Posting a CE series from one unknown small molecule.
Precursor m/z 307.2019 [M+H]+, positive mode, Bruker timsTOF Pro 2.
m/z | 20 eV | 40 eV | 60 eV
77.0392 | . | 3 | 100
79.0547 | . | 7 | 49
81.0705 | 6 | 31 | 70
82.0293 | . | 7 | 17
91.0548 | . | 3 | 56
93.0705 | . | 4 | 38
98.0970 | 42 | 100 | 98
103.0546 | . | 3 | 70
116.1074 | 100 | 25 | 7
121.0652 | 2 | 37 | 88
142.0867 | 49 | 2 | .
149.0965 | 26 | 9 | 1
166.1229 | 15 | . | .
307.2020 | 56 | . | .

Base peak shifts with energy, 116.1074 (C6H14NO+) first, then 77.0392 (C6H5+) at the top of the ramp.
FRAGMENTS	166.1229 C10H16NO+, 149.0965 C10H13O+, 142.0867 C7H12NO2+, 121.0652 C8H9O+, 116.1074 C6H14NO+, 103.0546 C8H7+, 98.0970 C6H12N+, 93.0705 C7H9+
FORMULA	C17H26N2O3
SMILES	CCOc1ccc(CCNC(=O)N2CC(O)CCC2C)cc1
